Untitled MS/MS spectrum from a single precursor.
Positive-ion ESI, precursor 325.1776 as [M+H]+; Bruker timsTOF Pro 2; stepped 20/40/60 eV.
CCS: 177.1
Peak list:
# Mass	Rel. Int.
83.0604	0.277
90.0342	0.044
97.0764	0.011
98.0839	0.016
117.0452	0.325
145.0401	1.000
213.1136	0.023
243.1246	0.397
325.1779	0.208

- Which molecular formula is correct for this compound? C17H20N6O
- Proposed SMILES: CN1CCN(C(=O)c2ccc3[nH]cnc3c2)CC1c1nccn1C
- Name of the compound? 5-[4-methyl-3-(1-methyl-1H-imidazol-2-yl)piperazine-1-carbonyl]-1H-1,3-benzodiazole
